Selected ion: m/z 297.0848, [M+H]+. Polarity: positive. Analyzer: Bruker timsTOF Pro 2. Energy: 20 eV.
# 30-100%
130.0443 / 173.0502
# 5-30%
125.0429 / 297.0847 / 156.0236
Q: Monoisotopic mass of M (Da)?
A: 296.0766
Q: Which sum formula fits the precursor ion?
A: C12H17N4OS2+
Q: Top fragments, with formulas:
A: 173.0502 C5H9N4OS+, 156.0236 C5H6N3OS+, 130.0443 C4H8N3S+, 125.0429 C7H9S+
Q: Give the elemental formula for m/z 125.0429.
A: C7H9S+
Q: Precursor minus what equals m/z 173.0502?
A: C7H8S
Q: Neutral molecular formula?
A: C12H16N4OS2
Q: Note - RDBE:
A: 7
Q: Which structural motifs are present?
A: urea, thiophene
Q: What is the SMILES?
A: CCc1nnc(NC(=O)NC(C)(C)c2cccs2)s1
Q: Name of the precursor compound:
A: 3-(5-ethyl-1,3,4-thiadiazol-2-yl)-1-[2-(thiophen-2-yl)propan-2-yl]urea
